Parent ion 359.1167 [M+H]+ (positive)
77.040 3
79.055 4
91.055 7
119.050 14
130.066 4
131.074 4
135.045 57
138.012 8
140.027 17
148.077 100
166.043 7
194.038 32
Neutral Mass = 358.1084
Formula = C19H19ClN2O3
Fragments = 194.038 C10H9ClNO+; 148.077 C9H10NO+; 140.027 C7H7ClN+; 135.045 C8H7O2+; 119.050 C8H7O+
Diagnostic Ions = 91.055 = benzyl/tropylium; 77.040 = phenyl
Smiles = CN(Cc1ccccc1C(=O)O)C1CCN(c2ccccc2Cl)C1=O
Instrument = Bruker timsTOF Pro 2
Collision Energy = 40 eV
Ccs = 180.4
